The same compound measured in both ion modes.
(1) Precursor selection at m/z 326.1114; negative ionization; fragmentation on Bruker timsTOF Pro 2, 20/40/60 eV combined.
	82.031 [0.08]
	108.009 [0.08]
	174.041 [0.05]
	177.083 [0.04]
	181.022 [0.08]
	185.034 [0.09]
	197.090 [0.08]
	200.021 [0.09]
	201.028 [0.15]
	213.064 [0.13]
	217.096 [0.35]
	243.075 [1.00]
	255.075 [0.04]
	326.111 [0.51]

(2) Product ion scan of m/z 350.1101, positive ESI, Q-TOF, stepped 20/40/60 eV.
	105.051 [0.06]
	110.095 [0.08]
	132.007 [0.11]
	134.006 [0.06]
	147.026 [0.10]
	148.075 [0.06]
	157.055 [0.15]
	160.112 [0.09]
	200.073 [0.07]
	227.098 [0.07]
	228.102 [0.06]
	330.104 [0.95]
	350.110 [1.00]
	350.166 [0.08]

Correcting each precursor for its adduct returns 327.1187 from 326.1114 as [M-H]-, 327.1209 from 350.1101 as [M+Na]+.
- Molecular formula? C15H16F3N3O2
- Give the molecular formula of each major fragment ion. from the [M+Na]+ precursor, 330.104 C15H15F2N3NaO2+
- Translate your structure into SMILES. c1conc1CC(=O)Nc1cc(C(F)(F)F)ccc1NCCC
